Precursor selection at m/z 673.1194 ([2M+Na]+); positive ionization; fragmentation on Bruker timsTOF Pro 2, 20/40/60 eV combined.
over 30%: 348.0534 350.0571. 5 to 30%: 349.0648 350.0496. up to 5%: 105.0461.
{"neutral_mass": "325.0652", "precursor_ion": "C28H32Cl2N6NaO4S2+", "formula": "C14H16ClN3O2S", "rdbe": "8", "groups": "amide, methoxy, thioether, benzene ring, imidazole, aryl chloride", "smiles": "O(C)c1cc(Cl)c(C)cc1NC(=O)CSc1nccn1C"}
